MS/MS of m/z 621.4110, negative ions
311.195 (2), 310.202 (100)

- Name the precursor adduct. [2M-H]-
- What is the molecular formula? C17H29NO4
- Give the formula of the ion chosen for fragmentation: C34H57N2O8-
- Instrument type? Bruker timsTOF Pro 2
- CE: 40 eV
- Collision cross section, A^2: 258.0
